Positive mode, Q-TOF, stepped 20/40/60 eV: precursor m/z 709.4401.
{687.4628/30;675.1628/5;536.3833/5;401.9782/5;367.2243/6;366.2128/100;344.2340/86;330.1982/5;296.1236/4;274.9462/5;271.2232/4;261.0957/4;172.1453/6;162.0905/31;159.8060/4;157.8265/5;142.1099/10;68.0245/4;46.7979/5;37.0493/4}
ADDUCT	[2M+Na]+
NEUTRAL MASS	343.2260
FORMULA	C20H29N3O2
GROUPS	lactam, urea, benzene ring
SMILES	O=C1CCN(C(=O)NCCc2ccc(C3CCCCC3)cc2)CCN1
